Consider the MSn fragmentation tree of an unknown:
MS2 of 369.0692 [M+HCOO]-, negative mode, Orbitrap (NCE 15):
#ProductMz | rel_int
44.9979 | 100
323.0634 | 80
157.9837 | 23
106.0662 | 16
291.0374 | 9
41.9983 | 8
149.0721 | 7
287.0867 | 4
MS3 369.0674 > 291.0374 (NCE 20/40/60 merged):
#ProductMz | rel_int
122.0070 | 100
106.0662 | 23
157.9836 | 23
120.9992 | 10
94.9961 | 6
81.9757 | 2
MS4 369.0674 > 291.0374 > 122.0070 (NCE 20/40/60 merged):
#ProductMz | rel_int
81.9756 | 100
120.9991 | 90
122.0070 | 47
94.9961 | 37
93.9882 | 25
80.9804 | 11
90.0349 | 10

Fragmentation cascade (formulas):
C16H18ClN2O4S- -(C2H6O3)-> C14H12ClN2OS- -(C8H8ClNO)-> C6H4NS-
Chemical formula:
C15H17ClN2O2S
Give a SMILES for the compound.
COC(CNC(=O)Nc1ccccc1C)c1ccc(Cl)s1
